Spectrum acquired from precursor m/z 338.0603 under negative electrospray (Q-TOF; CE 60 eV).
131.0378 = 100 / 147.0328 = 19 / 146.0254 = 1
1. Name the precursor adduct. [M-H]-
2. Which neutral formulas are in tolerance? C17H13N3O3S (-0.5 ppm), C17H16ClF2NS (+4.6 ppm), C9H11F6N3O4 (+6.5 ppm); 95 CHNOPSFCl formulas within 10 ppm
3. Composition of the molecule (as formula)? C17H13N3O3S
4. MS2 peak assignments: 131.0378 C8H5NO-
5. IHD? 13
6. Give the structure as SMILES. O=C1Cc2cc(S(=O)(=O)Nc3cccc4cccnc34)ccc2N1
